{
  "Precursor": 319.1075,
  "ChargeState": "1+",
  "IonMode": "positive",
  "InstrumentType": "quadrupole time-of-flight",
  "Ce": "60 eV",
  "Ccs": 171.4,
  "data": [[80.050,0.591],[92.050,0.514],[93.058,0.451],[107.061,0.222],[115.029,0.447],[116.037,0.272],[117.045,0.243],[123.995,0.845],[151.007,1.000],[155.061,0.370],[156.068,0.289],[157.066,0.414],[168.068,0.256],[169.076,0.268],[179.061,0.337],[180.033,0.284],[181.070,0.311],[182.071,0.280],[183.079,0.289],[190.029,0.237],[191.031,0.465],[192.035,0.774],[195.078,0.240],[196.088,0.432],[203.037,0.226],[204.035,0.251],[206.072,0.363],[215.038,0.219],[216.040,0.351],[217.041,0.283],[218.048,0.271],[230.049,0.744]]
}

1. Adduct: [M+H]+
2. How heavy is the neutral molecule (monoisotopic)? 318.0996
3. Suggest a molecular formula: C14H15ClN6O
4. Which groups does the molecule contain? methoxy; nitrile; pyridine; pyrrolidine; aryl chloride
5. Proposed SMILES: COC1CN(c2nc(C)c(C#N)cc2Cl)CC1c1c[nH]nn1
6. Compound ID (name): 5-chloro-6-[(3S,4S)-3-methoxy-4-(1H-1,2,3-triazol-4-yl)pyrrolidin-1-yl]-2-methylpyridine-3-carbonitrile
